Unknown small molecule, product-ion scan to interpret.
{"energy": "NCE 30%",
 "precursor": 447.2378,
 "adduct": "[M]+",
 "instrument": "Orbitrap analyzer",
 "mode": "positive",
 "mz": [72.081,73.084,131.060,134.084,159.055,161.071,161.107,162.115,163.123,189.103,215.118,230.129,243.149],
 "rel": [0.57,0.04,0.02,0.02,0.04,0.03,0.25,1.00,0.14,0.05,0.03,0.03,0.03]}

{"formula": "C24H29N7O2", "smiles": "CCCC(NC(=O)Cc1ccc(-n2cnnn2)cc1)C(=O)Nc1cccc(N2CCCC2)c1"}
